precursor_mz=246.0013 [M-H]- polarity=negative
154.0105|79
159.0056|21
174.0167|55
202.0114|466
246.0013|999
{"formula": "C9H4F3NO4", "fragments": "202.0114 C8H3F3NO2-, 174.0167 C7H3F3NO-, 154.0105 C7H2F2NO-", "name": "6-oxo-4-(trifluoromethyl)-6H,7H-furo[2,3-b]pyridine-2-carboxylic acid", "smiles": "c1c(C(F)(F)F)c2cc(C(=O)O)oc2[nH]c1=O", "instrument": "Orbitrap ID-X", "collision_energy": "NCE 20"}
